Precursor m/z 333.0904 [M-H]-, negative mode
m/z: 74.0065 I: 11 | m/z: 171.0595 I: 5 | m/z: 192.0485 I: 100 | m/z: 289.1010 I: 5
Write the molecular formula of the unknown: C16H18N2O4S
Fragment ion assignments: 289.1010 C15H17N2O2S-; 192.0485 C10H10NOS-; 171.0595 C7H11N2OS-; 74.0065 C2H4NS-
Suggested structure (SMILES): CC1(C)SC2C(NC(=O)Cc3ccccc3)C(=O)N2C1C(=O)O
Which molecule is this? penicillin g
Instrument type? Orbitrap ID-X
CE: 15% (normalized)
